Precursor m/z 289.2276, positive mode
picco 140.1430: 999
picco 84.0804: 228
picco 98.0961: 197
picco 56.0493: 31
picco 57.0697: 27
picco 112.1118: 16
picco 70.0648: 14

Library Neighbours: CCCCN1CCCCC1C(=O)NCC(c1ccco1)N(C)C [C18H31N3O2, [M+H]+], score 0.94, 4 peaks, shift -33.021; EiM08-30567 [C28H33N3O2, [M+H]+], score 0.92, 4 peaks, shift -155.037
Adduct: [M+H]+
Neutral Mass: 288.2202
Formula: C18H28N2O
Name: Levobupivacaine
Smiles: CCCCN1CCCCC1C(=O)Nc1c(C)cccc1C
Instrument: Orbitrap ID-X
Collision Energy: 60% (normalized)
